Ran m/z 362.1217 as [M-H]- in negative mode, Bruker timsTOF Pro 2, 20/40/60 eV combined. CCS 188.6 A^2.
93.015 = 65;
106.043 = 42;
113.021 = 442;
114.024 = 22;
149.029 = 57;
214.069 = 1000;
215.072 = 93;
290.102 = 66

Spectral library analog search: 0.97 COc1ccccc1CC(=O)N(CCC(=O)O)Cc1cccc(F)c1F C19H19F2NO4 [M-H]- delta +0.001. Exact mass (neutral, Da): 363.1282. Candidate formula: C19H19F2NO4. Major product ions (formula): 290.102 C16H14F2NO2-, 214.069 C10H10F2NO2-, 113.021 C6H3F2-. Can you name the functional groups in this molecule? carboxylic acid, amide, methoxy, benzene ring, aryl fluoride. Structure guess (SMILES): COc1ccc(CC(=O)N(CCC(=O)O)Cc2cccc(F)c2F)cc1.
